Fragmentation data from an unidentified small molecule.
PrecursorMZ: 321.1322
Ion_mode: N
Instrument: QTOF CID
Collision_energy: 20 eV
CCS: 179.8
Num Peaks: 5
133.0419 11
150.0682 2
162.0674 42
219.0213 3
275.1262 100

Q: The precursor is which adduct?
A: [M+HCOO]-
Q: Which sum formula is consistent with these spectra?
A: C12H16N6O2
Q: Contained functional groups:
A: aniline nitrogen; urea; pyridine
Q: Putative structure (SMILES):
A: CN(C)c1noc(CNC(=O)NCc2ccncc2)n1
